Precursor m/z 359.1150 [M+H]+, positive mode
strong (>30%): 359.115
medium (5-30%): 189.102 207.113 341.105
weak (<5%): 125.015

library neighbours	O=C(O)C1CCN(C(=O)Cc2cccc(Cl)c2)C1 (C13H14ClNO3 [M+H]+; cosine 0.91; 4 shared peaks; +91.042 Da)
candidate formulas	C19H19ClN2O3 (-1.9 ppm), C11H21Cl2FN6O2 (-2.7 ppm), C19H22Cl2F2 (+3.0 ppm), C11H24FN4O2PS2 (+4.2 ppm); 56 CHNOPSFCl formulas within 5 ppm
formula	C19H19ClN2O3
name	2-(4-chlorophenyl)-N-[4-methoxy-3-(2-oxopyrrolidin-1-yl)phenyl]acetamide
smiles	COc1ccc(NC(=O)Cc2ccc(Cl)cc2)cc1N1CCCC1=O
instrument	Orbitrap ID-X
collision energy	NCE 20%
